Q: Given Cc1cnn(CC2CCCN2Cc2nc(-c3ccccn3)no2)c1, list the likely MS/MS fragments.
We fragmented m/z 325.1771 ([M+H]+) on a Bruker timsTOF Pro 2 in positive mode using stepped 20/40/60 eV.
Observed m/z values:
84.081	61
94.065	22
96.081	999
139.087	37
178.134	842
243.125	21
325.178	73
Collision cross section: 172.8
